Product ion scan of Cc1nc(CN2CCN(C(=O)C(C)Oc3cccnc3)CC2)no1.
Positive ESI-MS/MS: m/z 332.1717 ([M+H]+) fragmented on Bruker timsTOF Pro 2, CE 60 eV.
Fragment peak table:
masses = [70.065, 78.034, 82.064, 83.061, 96.046, 97.077, 99.092, 112.077]
heights = [33, 91, 25, 47, 100, 96, 33, 19]
assignment = ["C4H8N+", "C5H4N+", "C5H8N+", "C4H7N2+", "C5H6NO+", "C5H9N2+", "C5H11N2+", "C6H10NO+"]
CCS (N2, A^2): 170.6
